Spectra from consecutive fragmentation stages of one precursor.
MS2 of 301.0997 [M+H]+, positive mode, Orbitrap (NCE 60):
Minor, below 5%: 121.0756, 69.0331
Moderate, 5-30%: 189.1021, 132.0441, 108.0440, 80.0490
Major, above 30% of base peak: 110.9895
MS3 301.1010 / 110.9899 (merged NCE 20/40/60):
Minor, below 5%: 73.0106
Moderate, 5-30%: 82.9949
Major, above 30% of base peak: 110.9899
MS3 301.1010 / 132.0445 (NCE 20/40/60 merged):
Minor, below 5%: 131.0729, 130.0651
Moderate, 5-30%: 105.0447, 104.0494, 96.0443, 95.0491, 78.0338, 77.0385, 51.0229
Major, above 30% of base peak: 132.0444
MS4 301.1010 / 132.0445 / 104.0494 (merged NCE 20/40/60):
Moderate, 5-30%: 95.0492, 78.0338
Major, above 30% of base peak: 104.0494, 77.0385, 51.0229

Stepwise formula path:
C16H17N2O2S+, minus C11H14N2O gives C5H3OS+
C16H17N2O2S+, minus C8H11NOS gives C8H6NO+, minus CO gives C7H6N+
FORMULA: C16H16N2O2S
SMILES: Cc1cc(NC(=O)c2ccsc2)ccc1N1CCCC1=O
